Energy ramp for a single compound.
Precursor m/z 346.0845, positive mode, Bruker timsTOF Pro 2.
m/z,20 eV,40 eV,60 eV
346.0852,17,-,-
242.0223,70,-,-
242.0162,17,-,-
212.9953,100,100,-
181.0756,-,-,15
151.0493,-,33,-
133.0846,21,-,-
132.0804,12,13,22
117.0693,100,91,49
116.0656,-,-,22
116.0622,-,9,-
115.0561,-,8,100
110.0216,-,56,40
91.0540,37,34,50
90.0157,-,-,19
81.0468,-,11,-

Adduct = [M+H]+
Fragments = 212.9953 C5H4F3N2O2S+, 132.0804 C9H10N+, 117.0693 C9H9+, 91.0540 C7H7+
Formula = C14H14F3N3O2S
Smiles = O=S(=O)(NCC1Cc2ccccc21)c1cnn(CC(F)(F)F)c1
